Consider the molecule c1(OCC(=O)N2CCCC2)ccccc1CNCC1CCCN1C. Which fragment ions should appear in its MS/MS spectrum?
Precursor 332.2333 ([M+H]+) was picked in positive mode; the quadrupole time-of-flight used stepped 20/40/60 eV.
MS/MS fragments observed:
332.234 558 C19H30N3O2+
218.118 43 C13H16NO2+
190.123 63 C12H16NO+
121.065 133 C8H9O+
112.076 61 C6H10NO+
98.097 999 C6H12N+
96.081 26 C6H10N+
93.070 20 C7H9+
91.055 107 C7H7+
84.081 157 C5H10N+
70.065 110 C4H8N+
CCS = 180.9
